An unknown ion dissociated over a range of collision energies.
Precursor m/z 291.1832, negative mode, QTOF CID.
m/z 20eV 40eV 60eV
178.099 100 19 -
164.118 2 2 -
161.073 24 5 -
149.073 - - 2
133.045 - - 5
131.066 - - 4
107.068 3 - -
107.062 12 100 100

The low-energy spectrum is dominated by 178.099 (C9H12N3O-), the high-energy spectrum by 107.062 (C6H7N2-).
Q: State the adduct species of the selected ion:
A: [M-H]-
Q: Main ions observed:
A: 178.099 C9H12N3O-; 161.073 C9H9N2O-; 107.062 C6H7N2-
Q: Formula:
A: C15H24N4O2
Q: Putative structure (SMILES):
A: C(CNC(=O)NC(C)C(C)C)C(=O)Nc1ccc(C)cn1
